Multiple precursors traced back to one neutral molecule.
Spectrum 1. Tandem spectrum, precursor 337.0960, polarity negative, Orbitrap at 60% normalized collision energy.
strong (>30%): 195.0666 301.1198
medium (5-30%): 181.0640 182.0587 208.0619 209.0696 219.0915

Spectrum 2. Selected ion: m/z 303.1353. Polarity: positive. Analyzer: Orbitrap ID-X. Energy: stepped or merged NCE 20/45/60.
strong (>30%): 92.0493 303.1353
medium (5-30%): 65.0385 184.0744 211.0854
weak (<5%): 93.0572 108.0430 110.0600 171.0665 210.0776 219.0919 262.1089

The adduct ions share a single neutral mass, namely 302.1266 from 337.0960 as [M+Cl]-, 302.1280 from 303.1353 as [M+H]+.
Q: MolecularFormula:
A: C17H14N6
Q: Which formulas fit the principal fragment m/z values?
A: from the [M+Cl]- precursor, 301.1198 C17H13N6-, 209.0696 C11H7N5-, 208.0619 C11H6N5-, 195.0666 C11H7N4-
Q: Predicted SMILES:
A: c12ncnn1c(NCc1cccnc1)cc(-c1ccccc1)n2
